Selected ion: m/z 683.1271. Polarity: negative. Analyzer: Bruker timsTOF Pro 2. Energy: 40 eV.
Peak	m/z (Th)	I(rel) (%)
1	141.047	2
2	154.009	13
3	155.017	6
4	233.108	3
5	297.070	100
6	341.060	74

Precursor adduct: [2M-H]-
Chemical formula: C17H14N2O4S
How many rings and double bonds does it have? 12
Resolved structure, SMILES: Cc1cc(S(=O)(=O)N2CCc3ccc(C#N)cc32)ccc1C(=O)O
